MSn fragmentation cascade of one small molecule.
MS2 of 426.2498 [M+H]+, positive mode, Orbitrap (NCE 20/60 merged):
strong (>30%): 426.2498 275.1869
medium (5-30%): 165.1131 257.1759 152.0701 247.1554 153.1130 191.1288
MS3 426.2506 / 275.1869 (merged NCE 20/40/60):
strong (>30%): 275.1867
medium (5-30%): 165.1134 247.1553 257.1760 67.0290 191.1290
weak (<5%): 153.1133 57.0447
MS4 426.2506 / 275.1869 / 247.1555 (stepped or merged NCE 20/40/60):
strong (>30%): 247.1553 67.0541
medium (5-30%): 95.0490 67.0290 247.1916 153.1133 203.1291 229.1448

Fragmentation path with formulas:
C23H32N5O3+, minus C8H9NO2 gives C15H23N4O+, minus C2H4 gives C13H19N4O+
Formula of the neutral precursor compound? C23H31N5O3
Structure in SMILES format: O1CCOc2ccc(NC(=O)CCC3CCN(c4cc(NCCC)ncn4)CC3)cc21
